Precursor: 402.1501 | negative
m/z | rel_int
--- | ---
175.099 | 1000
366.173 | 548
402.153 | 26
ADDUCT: [M+Cl]-
FORMULA: C20H22FN5O
PRECURSOR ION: C20H22ClFN5O-
NEUTRAL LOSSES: ClH (hydrogen chloride) to 366.173
SMILES: CC(C)c1nnc2ccc(NC(=O)NC3CC(c4cccc(F)c4)C3)cn12
INSTRUMENT: Orbitrap ID-X
COLLISION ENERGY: merged NCE 20/30/60
